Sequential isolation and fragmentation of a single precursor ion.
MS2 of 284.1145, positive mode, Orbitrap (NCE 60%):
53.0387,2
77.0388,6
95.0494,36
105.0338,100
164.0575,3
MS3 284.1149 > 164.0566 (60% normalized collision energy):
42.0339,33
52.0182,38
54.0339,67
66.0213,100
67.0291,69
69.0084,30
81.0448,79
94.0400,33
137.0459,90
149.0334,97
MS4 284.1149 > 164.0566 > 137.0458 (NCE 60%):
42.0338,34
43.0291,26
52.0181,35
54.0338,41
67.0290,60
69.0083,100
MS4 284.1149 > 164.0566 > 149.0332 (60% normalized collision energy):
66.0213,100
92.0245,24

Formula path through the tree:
C14H14N5O2+ -(C8H8O)-> C6H6N5O+ -(CHN)-> C5H5N4O+
C14H14N5O2+ -(C8H8O)-> C6H6N5O+ -(CH3)-> C5H3N5O+
adduct	[M+H]+
formula	C14H13N5O2
smiles	COCc1ncc(-c2noc(-c3ccccc3)n2)c(N)n1
